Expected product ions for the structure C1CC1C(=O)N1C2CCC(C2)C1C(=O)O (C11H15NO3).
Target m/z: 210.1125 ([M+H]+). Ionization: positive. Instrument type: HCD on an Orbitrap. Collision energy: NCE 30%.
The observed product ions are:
96.080; 100 (C6H10N+)
164.107; 65 (C10H14NO+)
69.033; 65 (C4H5O+)
142.086; 60 (C7H12NO2+)
210.112; 6 (C11H16NO3+)
41.038; 3 (C3H5+)
